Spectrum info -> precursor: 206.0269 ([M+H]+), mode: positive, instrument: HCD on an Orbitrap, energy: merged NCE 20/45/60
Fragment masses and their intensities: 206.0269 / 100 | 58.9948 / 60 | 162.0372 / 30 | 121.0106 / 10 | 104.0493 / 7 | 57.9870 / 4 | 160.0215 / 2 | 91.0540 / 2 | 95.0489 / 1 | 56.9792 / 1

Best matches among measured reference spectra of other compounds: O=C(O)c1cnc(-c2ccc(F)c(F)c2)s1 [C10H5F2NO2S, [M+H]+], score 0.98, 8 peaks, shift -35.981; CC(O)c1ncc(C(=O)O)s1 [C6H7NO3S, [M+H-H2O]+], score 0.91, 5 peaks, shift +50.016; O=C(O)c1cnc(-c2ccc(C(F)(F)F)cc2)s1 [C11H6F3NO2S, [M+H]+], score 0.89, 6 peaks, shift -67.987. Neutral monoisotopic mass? 205.0197. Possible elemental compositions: C10H7NO2S (-0.6 ppm), C4H6F3NO5 (-0.9 ppm), C5H8ClN5S (+3.6 ppm); 5 CHNOPSFCl formulas within 5 ppm. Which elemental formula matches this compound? C10H7NO2S. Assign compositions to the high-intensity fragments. 162.0372 C9H8NS+. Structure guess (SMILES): O=C(O)c1cnc(-c2ccccc2)s1.
